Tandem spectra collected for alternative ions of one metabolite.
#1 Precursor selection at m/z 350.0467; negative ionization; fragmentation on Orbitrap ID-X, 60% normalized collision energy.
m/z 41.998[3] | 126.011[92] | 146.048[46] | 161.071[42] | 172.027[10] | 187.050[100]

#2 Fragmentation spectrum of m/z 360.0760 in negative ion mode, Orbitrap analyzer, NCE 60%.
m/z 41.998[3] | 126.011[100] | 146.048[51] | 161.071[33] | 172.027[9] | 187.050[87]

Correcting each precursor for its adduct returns 315.0773 from 350.0467 as [M+Cl]-; 315.0778 from 360.0760 as [M+HCOO]-.
{"formula": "C16H14ClN3O2", "fragments": "from the [M+HCOO]- precursor, 187.050 C10H7N2O2-, 41.998 CNO-", "smiles": "CN1C(=O)Cc2cc(NC(=O)Nc3cccc(Cl)c3)ccc21"}
